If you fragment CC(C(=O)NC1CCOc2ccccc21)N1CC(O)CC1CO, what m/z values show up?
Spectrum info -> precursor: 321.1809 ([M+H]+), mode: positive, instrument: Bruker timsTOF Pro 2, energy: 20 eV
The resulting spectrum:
ABUNDANT, >30%	133.066, 144.103, 189.124, 321.182
LOW ABUNDANCE, <5%	105.071
